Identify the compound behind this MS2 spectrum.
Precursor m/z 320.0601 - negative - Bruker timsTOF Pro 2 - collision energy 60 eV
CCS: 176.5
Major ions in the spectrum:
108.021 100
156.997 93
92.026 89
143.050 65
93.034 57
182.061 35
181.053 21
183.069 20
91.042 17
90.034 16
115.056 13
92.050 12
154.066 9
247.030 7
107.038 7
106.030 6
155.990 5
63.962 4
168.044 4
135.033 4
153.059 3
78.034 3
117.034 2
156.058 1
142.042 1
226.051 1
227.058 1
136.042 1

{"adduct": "[M-H]-", "neutral_mass": "321.0671", "precursor_ion": "C15H14NO5S-", "fragments": "156.997 C6H5O3S-; 93.034 C6H5O-; 92.026 C6H4O-; 91.042 C6H5N-; 90.034 C6H4N-", "formula": "C15H15NO5S", "rdbe": "9", "groups": "carboxylic acid, aniline nitrogen, sulfonamide, benzene ring", "smiles": "CCOc1ccc(S(=O)(=O)Nc2ccc(C(=O)O)cc2)cc1", "name": "4-(4-ethoxybenzenesulfonamido)benzoic acid"}
